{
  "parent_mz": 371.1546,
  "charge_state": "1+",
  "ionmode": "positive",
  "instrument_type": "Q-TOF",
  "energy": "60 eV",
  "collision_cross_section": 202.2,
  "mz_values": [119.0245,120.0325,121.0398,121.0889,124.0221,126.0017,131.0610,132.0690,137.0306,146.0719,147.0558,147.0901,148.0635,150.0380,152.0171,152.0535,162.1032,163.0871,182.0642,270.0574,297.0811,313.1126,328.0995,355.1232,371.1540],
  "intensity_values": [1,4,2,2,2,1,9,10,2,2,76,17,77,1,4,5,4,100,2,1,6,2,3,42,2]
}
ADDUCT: [M+H]+
FRAGMENTS: 355.1232 C18H19N4O2S+, 297.0811 C15H13N4OS+, 152.0535 C8H10NS+
FORMULA: C19H22N4O2S
RDBE: 11
SMILES: Cc1nc(C2CCCOC2)sc1-c1nc(-c2ccc(C(C)C)nc2)no1
